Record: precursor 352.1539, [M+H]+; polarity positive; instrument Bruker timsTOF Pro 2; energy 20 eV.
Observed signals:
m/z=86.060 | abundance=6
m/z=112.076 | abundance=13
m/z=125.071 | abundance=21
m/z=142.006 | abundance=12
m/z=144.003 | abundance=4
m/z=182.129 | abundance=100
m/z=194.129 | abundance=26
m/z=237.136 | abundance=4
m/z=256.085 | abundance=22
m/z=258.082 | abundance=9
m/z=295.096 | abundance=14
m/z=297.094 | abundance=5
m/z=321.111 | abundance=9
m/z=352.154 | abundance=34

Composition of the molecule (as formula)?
C16H22ClN5O2
What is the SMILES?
CN1CCOC(CNC(=O)c2cc(Cl)cn2C)C1c1ccnn1C
